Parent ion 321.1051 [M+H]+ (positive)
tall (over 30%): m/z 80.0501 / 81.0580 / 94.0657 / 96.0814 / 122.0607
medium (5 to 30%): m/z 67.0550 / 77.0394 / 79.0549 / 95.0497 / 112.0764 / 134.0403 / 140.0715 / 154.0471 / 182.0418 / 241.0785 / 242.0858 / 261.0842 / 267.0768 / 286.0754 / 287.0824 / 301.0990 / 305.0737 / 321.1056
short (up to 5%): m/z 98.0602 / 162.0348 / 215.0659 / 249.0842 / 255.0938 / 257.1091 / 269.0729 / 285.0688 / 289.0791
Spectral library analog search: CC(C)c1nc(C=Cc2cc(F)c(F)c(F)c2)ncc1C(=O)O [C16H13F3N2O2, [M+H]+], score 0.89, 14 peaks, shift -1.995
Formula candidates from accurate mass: C9H20ClF2N4O2P (-0.7 ppm), C19H16N2OS (-1.6 ppm), C16H14F2N2O3 (+1.8 ppm), C14H13F5N2O (+9.4 ppm); 70 CHNOPSFCl formulas within 10 ppm
Candidate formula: C16H14F2N2O3
Parent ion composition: C16H15F2N2O3+
Interpreted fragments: 305.0737 C15H11F2N2O3+; 301.0990 C16H14FN2O3+; 289.0791 C15H11F2N2O2+; 287.0824 C15H12FN2O3+; 286.0754 C15H11FN2O3+; 267.0768 C15H11N2O3+; 261.0842 C14H11F2N2O+; 249.0842 C13H11F2N2O+
Which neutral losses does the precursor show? FH (hydrogen fluoride) to 301.0990
Propose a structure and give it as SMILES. CC(C)c1nc(C=Cc2c(F)ccc(O)c2F)ncc1C(=O)O
Which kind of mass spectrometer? Bruker timsTOF Pro 2
CE: 40 eV
Collision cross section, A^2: 177.8
